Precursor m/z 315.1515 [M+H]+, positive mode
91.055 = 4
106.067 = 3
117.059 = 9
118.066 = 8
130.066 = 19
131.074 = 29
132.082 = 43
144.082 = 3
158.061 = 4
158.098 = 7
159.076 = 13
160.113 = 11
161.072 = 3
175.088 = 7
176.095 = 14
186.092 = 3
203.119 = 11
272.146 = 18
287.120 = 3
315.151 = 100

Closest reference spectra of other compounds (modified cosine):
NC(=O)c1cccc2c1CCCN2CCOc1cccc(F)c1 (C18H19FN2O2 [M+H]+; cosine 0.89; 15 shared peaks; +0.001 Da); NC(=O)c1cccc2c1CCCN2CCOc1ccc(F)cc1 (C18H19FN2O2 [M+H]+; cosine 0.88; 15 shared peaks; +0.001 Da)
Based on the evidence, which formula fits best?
C18H19FN2O2
Fragment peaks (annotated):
272.146 C17H19FNO+; 118.066 C8H8N+
Report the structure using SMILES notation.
NC(=O)c1cccc2c1CCCN2CCOc1ccccc1F
Instrument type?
Bruker timsTOF Pro 2
Which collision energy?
stepped 20/40/60 eV
